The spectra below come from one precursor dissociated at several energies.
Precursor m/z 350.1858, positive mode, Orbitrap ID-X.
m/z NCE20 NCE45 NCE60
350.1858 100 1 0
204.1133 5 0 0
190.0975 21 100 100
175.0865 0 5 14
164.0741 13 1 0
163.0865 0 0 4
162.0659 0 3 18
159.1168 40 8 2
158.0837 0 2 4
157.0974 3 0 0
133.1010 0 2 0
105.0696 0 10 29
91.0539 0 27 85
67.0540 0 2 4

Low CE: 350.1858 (C21H24N3O2+) most intense. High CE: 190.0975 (C10H12N3O+) most intense.
adduct: [M+H]+
formula: C21H23N3O2
smiles: c1c(C)n2c(c(-c3noc(C(c4ccccc4)C(C)C)n3)c1=O)CCC2
